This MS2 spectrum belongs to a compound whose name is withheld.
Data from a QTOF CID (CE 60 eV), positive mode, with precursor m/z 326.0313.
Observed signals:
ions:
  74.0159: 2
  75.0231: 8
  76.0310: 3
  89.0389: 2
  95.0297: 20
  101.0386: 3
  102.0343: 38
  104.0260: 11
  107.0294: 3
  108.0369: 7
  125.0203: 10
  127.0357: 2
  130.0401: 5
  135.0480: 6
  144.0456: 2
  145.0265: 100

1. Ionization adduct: [M+H]+
2. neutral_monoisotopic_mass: 325.0232
3. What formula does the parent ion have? C11H11F3NO5S+
4. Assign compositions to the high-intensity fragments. 145.0265 C7H4F3+; 125.0203 C7H3F2+; 108.0369 C7H5F+; 76.0310 C6H4+; 75.0231 C6H3+
5. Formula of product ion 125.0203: C7H3F2+
6. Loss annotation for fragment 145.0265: C4H7NO5S
7. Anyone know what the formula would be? C11H10F3NO5S
8. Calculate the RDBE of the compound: 6
9. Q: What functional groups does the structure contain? carboxylic acid, alcohol, sulfonamide, benzene ring, trifluoromethyl
10. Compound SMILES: C(F)(F)(F)c1ccccc1S(=O)(=O)N1CC(O)(C(=O)O)C1
